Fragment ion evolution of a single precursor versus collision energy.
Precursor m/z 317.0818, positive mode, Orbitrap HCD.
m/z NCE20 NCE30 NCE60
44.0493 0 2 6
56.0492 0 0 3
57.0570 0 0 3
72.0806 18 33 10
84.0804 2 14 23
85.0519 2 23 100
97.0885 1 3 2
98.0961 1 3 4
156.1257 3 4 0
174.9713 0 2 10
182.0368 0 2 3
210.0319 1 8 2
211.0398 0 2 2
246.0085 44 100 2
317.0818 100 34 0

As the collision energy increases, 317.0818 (C14H19Cl2N2O2+) gives way to 85.0519 (C4H7NO+) as the dominant ion.
adduct: [M+H]+
formula: C14H18Cl2N2O2
smiles: O(CC(=O)NCCN1CCCC1)c1ccc(Cl)cc1Cl
name: 2-(2,4-dichlorophenoxy)-N-[2-(1-pyrrolidinyl)ethyl]acetamide
